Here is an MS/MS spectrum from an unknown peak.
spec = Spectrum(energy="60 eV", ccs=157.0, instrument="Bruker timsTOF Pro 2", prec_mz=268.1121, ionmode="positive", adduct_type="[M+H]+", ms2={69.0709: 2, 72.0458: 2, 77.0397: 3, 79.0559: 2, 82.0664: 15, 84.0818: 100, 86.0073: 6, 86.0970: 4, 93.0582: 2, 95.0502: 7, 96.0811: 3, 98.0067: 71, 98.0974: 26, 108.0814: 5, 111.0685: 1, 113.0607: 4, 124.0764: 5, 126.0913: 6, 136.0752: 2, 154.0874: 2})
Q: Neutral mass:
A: 267.1041
Q: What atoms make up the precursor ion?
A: C12H18N3O2S+
Q: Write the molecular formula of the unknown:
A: C12H17N3O2S
Q: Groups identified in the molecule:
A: amide, lactam, thiazole
Q: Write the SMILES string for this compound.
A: CN1CCCCC(C(=O)NCc2nccs2)C1=O
